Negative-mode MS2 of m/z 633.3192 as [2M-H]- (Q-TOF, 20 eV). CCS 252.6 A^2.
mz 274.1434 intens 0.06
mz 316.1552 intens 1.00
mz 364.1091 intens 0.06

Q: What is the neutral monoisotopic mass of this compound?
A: 317.1627
Q: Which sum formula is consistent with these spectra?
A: C18H23NO4
Q: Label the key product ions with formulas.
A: 316.1552 C18H22NO4-, 274.1434 C16H20NO3-
Q: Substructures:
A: carboxylic acid, amide, methoxy, benzene ring, piperidine
Q: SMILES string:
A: COc1cc(C(=O)N2CCC(C(=O)O)C3CCCC32)ccc1C
